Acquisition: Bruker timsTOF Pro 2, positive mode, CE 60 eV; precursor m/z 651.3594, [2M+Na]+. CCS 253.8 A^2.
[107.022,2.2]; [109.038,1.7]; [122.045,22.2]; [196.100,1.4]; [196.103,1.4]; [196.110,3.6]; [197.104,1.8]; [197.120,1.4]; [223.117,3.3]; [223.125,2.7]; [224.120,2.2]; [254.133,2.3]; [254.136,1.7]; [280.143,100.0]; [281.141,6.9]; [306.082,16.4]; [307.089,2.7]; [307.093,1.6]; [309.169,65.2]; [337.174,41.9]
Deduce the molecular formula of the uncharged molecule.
C16H22N6O
Assigned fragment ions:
337.174 C16H22N6NaO+; 196.110 C12H15NNa+; 122.045 C2H5N5Na+
Identify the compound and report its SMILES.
Cc1cccc(C)c1C1CCCN1C(=O)NCc1nnn(C)n1
